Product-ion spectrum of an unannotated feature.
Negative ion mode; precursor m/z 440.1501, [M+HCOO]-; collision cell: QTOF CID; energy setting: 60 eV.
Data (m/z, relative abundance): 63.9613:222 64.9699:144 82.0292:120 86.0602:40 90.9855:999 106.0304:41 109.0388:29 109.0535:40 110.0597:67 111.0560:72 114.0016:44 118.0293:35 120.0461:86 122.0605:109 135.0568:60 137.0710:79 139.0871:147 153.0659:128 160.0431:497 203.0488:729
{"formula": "C18H25N3O5S", "smiles": "CC(C)Oc1ccc(CNC(=O)N2CC3(C2)C(C(N)=O)CCS3(=O)=O)cc1"}
